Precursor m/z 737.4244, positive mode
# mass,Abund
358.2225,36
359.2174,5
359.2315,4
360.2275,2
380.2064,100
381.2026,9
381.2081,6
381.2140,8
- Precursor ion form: [2M+Na]+
- Theoretical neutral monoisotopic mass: 357.2165
- Formula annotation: C19H27N5O2
- Fragment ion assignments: 380.2064 C19H27N5NaO2+
- DBE: 9
- Instrument: Bruker timsTOF Pro 2
- Which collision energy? 20 eV
- Collision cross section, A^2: 267.3
